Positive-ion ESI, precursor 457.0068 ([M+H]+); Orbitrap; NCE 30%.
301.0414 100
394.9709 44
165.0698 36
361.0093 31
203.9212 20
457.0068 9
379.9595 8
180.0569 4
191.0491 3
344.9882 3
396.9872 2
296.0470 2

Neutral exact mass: 456.0000. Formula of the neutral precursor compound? C17H15BrClFN4O3. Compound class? Benzimidazoles. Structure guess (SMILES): Cn1cnc2c(F)c(Nc3ccc(Br)cc3Cl)c(C(=O)NOCCO)cc21. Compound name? Selumetinib.
